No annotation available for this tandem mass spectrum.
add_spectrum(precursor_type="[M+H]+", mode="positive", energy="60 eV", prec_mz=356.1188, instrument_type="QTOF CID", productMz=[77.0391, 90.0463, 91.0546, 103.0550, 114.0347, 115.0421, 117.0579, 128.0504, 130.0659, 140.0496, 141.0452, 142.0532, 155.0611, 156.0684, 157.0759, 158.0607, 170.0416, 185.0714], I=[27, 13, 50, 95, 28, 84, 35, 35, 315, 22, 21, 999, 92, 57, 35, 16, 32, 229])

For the [M+H]+ case the neutral comes to 356.1188 - 1.0073 = 355.1115 Da.
Of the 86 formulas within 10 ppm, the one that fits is C17H17N5O2S (+3.5 ppm, RDBE 12).
Major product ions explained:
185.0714 C11H9N2O+, loss of C6H9N3OS
157.0759 C10H9N2+, loss of C7H9N3O2S
156.0684 C10H8N2+, loss of C7H10N3O2S
155.0611 C10H7N2+, loss of C7H11N3O2S
142.0532 C9H6N2+, loss of C8H12N3O2S
91.0546 C7H7+, loss of C10H11N5O2S
Assigned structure Cc1ccc(-n2ccc(=O)c(C(=O)Nc3nnc(C(C)C)s3)n2)cc1; molecular formula C17H17N5O2S.
